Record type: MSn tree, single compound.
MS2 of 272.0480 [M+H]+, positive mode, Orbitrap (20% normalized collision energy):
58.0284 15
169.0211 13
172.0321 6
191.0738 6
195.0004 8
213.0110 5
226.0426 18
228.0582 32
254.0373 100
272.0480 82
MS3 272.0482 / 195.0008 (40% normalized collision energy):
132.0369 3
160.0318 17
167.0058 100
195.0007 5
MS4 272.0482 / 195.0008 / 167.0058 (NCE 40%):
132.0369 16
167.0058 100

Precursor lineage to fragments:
C12H12ClFNO3+, minus C2H7NO2 gives C10H5ClFO+, minus CO gives C9H5ClF+
formula: C12H11ClFNO3
smiles: CN1C(=O)CC(C(=O)O)C1c1ccc(Cl)c(F)c1
